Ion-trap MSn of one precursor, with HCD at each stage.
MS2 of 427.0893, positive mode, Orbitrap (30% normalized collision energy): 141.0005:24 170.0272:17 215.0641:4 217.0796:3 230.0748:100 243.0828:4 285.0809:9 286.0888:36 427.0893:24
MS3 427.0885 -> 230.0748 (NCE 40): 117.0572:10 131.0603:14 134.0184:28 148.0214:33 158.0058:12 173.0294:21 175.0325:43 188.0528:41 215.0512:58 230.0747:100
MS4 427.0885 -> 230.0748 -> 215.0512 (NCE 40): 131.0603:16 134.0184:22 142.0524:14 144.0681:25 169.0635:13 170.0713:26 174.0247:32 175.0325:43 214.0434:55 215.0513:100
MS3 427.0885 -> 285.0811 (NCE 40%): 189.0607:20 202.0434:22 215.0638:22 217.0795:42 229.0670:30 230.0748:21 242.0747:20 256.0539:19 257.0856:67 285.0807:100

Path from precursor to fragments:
C20H19N4O3S2+ -(C8H7NO3S)-> C12H12N3S+ -(CH3)-> C11H9N3S+
C20H19N4O3S2+ -(C6H6O2S)-> C14H13N4OS+
Adduct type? [M+H]+
Formula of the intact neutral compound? C20H18N4O3S2
Annotated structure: c1ccc(-c2noc(CNS(=O)(=O)c3ccccc3)n2)cc1-c1csc(CC)n1
Putative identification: N-({3-[3-(2-ETHYL-1,3-THIAZOL-4-YL)PHENYL]-1,2,4-OXADIAZOL-5-YL}METHYL)BENZENESULFONAMIDE
